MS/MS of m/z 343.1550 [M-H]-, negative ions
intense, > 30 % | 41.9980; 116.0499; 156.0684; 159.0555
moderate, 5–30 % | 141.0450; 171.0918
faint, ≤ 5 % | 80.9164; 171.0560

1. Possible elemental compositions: C18H26F2O2S (+0.3 ppm), C12H26ClFN4O4 (-1.1 ppm), C21H20N4O (-4.2 ppm); 26 CHNOPSFCl formulas within 5 ppm
2. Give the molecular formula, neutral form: C21H20N4O
3. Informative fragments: 41.9980 = cyanate
4. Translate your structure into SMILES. c1ccc2[nH]c(C(=O)NCCc3ccc(-c4ccnn4C)cc3)cc2c1
5. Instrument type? Orbitrap ID-X
6. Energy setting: NCE 60%
